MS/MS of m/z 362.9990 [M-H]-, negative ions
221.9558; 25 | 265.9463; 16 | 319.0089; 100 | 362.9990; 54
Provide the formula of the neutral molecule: C15H13BrN2O4
Give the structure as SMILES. O=C(O)CN(C(=O)c1cc(=O)c2cc(Br)ccc2[nH]1)C1CC1
Annotated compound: 2-[1-(6-bromo-4-oxo-1,4-dihydroquinolin-2-yl)-N-cyclopropylformamido]acetic acid
Which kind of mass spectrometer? Bruker timsTOF Pro 2
Energy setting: 20 eV
Collision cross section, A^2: 172.1
